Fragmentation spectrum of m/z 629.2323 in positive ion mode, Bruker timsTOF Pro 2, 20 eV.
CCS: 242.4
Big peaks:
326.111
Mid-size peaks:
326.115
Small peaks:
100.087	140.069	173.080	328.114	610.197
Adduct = [2M+Na]+
Formula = C15H17N3O4
Fragments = 326.111 C15H17N3NaO4+
Name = 1-(carbamoylamino)-1-oxopropan-2-yl 4-(2,5-dihydro-1H-pyrrol-1-yl)benzoate
Smiles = CC(OC(=O)c1ccc(N2CC=CC2)cc1)C(=O)NC(N)=O
